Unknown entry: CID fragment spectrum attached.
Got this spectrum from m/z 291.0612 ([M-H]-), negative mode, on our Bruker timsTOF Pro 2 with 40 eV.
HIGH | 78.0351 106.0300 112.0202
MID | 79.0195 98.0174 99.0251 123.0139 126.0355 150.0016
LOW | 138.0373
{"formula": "C14H13FN2O2S", "smiles": "CSc1cccc(NC(=O)Cn2cc(F)ccc2=O)c1"}
